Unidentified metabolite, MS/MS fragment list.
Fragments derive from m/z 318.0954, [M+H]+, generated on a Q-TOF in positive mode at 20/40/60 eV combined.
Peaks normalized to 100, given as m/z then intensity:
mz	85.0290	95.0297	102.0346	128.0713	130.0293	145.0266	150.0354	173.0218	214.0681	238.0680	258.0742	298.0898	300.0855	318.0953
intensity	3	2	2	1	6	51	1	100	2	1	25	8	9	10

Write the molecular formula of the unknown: C14H14F3NO4. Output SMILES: O=C(O)CC1CN(C(=O)c2ccccc2C(F)(F)F)CCO1.
